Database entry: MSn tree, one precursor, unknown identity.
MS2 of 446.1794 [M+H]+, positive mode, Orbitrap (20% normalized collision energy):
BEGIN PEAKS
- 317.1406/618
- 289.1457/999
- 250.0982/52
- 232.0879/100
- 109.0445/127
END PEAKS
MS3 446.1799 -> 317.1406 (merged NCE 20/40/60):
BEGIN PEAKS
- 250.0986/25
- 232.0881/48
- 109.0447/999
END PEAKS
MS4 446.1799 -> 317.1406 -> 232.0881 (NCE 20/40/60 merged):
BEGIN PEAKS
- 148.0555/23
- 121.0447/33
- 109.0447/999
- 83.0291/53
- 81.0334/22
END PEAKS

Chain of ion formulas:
C22H23F3N5O2+ -(C6H5F2N)-> C16H18FN4O2+ -(C4H7NO)-> C12H11FN3O+
1. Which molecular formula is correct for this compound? C22H22F3N5O2
2. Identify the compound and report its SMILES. CCc1c(C(=O)N(CC)CC(=O)Nc2c(F)cccc2F)nnn1Cc1ccc(F)cc1
